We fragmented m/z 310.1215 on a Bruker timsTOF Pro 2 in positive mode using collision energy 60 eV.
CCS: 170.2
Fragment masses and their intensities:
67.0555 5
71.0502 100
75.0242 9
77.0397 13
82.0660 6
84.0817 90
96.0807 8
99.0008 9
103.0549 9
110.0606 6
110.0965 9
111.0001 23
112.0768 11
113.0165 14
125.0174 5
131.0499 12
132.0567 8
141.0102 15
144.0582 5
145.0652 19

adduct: [M+H]+
formula: C16H20ClNO3
smiles: O=C(C1CCCO1)N1CCC(Oc2ccccc2Cl)CC1
